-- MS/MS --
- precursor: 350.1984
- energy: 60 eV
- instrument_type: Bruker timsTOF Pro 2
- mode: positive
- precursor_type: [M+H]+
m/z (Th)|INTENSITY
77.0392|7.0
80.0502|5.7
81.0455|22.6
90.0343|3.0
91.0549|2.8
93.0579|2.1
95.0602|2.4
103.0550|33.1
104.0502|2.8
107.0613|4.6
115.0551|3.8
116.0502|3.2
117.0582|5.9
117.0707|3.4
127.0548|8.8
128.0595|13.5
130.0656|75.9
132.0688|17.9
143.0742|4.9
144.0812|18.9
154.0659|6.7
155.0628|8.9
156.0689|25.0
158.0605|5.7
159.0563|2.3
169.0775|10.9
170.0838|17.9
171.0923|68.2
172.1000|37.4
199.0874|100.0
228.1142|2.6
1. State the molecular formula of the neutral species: C20H23N5O
2. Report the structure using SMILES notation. Cc1cc(C)n(-c2ccc(C(=O)N3CCCC(c4cn[nH]c4)C3)cc2)n1
3. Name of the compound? 1-[4-(3,5-dimethyl-1H-pyrazol-1-yl)benzoyl]-3-(1H-pyrazol-4-yl)piperidine
